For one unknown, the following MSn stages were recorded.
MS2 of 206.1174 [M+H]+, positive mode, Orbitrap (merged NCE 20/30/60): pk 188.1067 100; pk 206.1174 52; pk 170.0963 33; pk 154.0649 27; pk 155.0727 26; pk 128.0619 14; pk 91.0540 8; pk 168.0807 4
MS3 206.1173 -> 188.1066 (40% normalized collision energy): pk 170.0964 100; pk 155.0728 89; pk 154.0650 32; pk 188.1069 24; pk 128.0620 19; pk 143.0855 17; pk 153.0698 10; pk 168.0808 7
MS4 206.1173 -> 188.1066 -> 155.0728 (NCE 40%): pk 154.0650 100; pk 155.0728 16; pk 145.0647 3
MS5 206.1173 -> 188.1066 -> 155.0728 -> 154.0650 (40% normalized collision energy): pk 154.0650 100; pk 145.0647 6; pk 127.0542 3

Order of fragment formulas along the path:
C12H16NO2+ -(H2O)-> C12H14NO+ -(CH5O)-> C11H9N+ -(H)-> C11H8N+
Chemical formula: C12H15NO2
SMILES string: Cc1ccc(N2CCCC2)c(C(=O)O)c1
